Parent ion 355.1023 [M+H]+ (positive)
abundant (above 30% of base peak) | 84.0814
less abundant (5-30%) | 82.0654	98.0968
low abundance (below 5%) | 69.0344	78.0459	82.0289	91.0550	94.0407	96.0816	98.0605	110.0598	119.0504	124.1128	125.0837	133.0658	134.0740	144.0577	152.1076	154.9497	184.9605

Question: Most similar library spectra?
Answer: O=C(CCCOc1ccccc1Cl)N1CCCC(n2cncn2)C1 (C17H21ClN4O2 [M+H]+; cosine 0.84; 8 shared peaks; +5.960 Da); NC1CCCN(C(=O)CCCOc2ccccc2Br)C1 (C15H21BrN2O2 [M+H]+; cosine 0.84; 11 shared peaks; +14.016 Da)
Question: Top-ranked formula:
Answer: C16H23BrN2O2
Question: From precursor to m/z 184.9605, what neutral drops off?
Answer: C9H18N2O
Question: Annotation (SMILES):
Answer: CNC1CCCN(C(=O)CCCOc2ccccc2Br)C1
Question: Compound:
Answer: 4-(2-bromophenoxy)-1-[3-(methylamino)piperidin-1-yl]butan-1-one
Question: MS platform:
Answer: Bruker timsTOF Pro 2
Question: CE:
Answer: 60 eV
Question: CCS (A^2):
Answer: 164.2
